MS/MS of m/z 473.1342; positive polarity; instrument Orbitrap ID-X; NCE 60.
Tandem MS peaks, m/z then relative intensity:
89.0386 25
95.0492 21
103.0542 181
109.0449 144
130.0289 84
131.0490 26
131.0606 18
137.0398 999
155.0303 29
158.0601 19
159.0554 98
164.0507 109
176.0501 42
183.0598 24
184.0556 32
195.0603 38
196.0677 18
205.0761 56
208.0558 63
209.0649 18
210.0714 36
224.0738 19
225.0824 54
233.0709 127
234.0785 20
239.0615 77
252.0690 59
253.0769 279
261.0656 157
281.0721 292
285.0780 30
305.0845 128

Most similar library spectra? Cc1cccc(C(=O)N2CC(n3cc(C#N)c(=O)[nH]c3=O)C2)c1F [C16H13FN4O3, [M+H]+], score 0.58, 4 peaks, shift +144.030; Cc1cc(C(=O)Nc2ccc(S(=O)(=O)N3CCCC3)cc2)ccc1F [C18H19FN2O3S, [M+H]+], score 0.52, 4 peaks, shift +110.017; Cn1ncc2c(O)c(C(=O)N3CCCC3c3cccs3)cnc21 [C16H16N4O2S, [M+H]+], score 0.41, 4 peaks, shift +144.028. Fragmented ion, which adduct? [M+H]+. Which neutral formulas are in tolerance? C22H16F4N6O2 (-0.3 ppm), C20H25ClF4O6 (-1.4 ppm), C23H20F3N4O2P (-1.4 ppm), C16H31Cl2FO10 (-1.9 ppm), C15H27F2N6O3PS2 (-4.8 ppm); 199 CHNOPSFCl formulas within 5 ppm. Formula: C22H16F4N6O2. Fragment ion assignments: 281.0721 C16H10FN2O2+, 261.0656 C16H9N2O2+, 253.0769 C15H10FN2O+, 137.0398 C8H6FO+, 109.0449 C7H6F+. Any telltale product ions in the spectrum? 109.0449 = fluorobenzyl. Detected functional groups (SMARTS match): amide; benzene ring; trifluoromethyl; aryl fluoride. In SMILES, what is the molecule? O=C(c1cc(Cc2n[nH]c(=O)c3ccccc23)ccc1F)N1CCn2nc(C(F)(F)F)nc2C1. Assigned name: Fluzoparib.
